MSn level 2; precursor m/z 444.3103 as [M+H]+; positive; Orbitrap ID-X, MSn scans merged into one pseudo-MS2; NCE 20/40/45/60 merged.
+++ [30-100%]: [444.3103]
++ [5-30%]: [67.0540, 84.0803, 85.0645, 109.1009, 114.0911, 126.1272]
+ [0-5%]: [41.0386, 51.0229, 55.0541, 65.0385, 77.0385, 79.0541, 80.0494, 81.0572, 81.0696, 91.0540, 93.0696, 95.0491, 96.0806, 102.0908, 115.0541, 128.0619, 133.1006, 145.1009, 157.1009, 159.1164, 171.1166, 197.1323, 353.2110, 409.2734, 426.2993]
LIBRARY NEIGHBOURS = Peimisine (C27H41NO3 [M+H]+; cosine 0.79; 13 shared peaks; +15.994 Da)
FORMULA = C27H41NO4
FRAGMENTS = 114.0911 C6H12NO+, 109.1009 C8H13+, 67.0540 C5H7+
CLASS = Lipids and lipid-like molecules / Steroids and steroid derivatives
SMILES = CC1CNC2C(C1)OC1(CCC3C(=C1C)C(O)C1C3CC(=O)C3CC(O)CCC31C)C2C
NAME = Yibeissine
REPORTED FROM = Fritillaria pallidiflora
